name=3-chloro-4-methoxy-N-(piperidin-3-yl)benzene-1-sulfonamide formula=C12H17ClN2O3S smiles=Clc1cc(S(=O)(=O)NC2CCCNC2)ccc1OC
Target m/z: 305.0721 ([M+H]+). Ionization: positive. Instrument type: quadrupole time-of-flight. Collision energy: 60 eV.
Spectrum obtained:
strong (>30%): 84.0816 [C5H10N+]
medium (5-30%): 111.0005 [C4H3N2S+] 125.9873 [C6H3ClO+]
weak (<5%): 75.0231 [C6H3+] 77.0390 [C6H5+] 82.0665 [C5H8N+]
Collision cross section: 171.9
